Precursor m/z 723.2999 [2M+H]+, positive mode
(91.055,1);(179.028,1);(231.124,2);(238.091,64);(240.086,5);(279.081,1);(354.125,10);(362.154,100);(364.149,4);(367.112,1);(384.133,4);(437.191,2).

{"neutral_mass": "361.1460", "formula": "C18H23N3O3S", "name": "2-(5-cyclobutyl-1,3,4-oxadiazol-2-yl)-1-(3-methylbenzenesulfonyl)piperidine", "smiles": "Cc1cccc(S(=O)(=O)N2CCCCC2c2nnc(C3CCC3)o2)c1", "instrument": "Bruker timsTOF Pro 2", "collision_energy": "20/40/60 eV combined", "ccs": "262.9"}
